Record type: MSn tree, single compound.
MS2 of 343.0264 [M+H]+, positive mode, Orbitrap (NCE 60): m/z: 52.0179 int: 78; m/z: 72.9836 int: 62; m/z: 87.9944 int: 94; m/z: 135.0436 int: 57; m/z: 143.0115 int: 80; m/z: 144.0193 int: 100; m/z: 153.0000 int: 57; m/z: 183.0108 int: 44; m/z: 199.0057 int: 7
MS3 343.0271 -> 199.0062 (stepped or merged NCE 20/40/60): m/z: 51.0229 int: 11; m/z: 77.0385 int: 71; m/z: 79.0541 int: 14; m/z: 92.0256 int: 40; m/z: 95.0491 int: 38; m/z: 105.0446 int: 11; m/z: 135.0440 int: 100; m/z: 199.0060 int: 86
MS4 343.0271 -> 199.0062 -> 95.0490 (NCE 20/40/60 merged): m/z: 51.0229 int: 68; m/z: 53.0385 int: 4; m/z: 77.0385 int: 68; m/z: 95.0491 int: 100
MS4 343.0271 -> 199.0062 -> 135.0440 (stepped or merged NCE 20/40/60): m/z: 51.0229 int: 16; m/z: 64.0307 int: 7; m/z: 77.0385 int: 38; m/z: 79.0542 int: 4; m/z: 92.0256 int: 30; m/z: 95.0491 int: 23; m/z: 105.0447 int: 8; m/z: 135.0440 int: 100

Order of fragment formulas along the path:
C12H12ClN4O4S+ -(C4H5ClN4)-> C8H7O4S+ -(C2O3S)-> C6H7O+
C12H12ClN4O4S+ -(C4H5ClN4)-> C8H7O4S+ -(O2S)-> C8H7O2+
FORMULA	C12H11ClN4O4S
SMILES	COC(=O)c1ccccc1S(=O)(=O)NNc1ccc(Cl)nn1
